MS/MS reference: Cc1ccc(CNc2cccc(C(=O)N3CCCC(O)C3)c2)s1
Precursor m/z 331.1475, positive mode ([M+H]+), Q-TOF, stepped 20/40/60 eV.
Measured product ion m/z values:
peak_mz	height %	label
67.055	2	C5H7+
77.039	5	C6H5+
78.046	3	C6H6+
84.081	5	C5H10N+
92.050	2	C6H6N+
104.050	4	C7H6N+
111.027	100	C6H7S+
120.045	2	C7H6NO+
132.045	10	C8H6NO+
175.058	2
202.069	3	C12H12NS+
215.118	3	C13H15N2O+
230.064	50	C13H12NOS+
232.063	3
233.129	12	C13H17N2O2+
331.148	42	C18H23N2O2S+
Ion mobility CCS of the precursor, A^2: 176.9
